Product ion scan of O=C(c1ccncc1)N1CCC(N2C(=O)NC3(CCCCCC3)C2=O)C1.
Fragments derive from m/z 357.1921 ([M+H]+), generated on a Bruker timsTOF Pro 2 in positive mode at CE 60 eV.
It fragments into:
m/z 78.0337 | 44.9% [C5H4N+] / 79.0416 | 73.0% [C5H5N+] / 80.0494 | 100.0% [C5H6N+] / 106.0291 | 52.1% [C6H4NO+] / 108.0446 | 16.6% [C6H6NO+] / 112.1122 | 22.9% [C7H14N+] / 120.0809 | 41.4% [C8H10N+] / 121.0762 | 21.4% [C7H9N2+] / 147.0922 | 36.8% [C9H11N2+] / 157.0763 | 39.0% [C10H9N2+] / 175.0867 | 29.8% [C10H11N2O+] / 218.0925 | 52.2% [C11H12N3O2+].
Collision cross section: 194.1
